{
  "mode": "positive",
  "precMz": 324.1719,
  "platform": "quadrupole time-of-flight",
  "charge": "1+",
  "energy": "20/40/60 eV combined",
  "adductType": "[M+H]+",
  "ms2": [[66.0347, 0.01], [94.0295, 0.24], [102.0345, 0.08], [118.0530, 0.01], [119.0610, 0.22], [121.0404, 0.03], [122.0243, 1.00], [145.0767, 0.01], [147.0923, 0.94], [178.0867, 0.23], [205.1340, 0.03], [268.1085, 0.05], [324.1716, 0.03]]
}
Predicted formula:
C19H21N3O2
SMILES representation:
O(CC(C)C)c1ncccc1C(=O)N(CC)c1cc(C#C)ccn1
